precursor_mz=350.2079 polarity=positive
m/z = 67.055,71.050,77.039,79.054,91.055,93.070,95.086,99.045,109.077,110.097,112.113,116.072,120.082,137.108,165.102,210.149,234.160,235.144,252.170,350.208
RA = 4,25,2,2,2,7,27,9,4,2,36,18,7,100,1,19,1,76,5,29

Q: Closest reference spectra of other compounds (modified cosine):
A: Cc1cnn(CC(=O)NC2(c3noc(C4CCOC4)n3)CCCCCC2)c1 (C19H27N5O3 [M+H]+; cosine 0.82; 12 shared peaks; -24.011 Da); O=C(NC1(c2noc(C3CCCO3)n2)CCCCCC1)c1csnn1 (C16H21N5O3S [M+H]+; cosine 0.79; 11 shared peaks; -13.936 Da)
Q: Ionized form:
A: [M+H]+
Q: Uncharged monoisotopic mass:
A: 349.2002
Q: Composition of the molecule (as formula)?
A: C18H27N3O4
Q: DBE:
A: 7
Q: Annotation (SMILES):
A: O=C(NC1(c2noc(C3CCOC3)n2)CCCCCC1)C1CCCO1
Q: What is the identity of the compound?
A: (2S)-N-{1-[5-(oxolan-3-yl)-1,2,4-oxadiazol-3-yl]cycloheptyl}oxolane-2-carboxamide
Q: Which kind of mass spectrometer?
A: Bruker timsTOF Pro 2
Q: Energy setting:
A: 20/40/60 eV combined
Q: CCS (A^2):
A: 182.6
